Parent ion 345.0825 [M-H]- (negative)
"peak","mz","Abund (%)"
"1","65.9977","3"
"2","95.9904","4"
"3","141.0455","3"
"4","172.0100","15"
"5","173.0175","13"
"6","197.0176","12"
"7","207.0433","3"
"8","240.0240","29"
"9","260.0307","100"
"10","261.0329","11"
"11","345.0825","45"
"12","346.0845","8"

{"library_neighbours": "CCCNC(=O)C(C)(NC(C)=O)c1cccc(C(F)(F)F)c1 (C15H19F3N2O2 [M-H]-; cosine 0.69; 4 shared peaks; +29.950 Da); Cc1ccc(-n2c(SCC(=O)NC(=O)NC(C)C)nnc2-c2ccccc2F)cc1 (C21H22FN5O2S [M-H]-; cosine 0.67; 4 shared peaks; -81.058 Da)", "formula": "C16H15FN4O2S", "name": "2-[3-(2-fluorophenyl)-7-oxo-6H,7H-[1,2]thiazolo[4,5-d]pyrimidin-5-yl]-N-propylacetamide", "smiles": "CCCNC(=O)Cc1nc2c(-c3ccccc3F)nsc2c(=O)[nH]1", "instrument": "Bruker timsTOF Pro 2", "collision_energy": "20/40/60 eV combined", "ccs": "181.6"}
